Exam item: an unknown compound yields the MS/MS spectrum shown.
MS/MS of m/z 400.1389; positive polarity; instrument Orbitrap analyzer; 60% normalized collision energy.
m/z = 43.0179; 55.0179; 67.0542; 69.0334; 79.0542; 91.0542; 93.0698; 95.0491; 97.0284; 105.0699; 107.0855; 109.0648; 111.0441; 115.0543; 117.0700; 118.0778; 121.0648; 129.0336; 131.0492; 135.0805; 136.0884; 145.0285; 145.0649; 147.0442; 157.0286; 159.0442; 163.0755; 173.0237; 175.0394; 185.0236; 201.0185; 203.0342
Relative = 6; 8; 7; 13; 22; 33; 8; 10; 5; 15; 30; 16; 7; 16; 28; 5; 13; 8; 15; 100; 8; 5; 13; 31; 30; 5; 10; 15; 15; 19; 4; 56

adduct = [M+NH4]+
neutral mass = 382.1053
formula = C21H18O7
rdbe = 13
class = Furanocoumarins
groups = lactone; benzene ring; furan; epoxide
smiles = CC1=CC(CC2(C)OC2COc2c3occc3cc3ccc(=O)oc23)OC1=O
name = 2',3'-Epoxyindicolactone
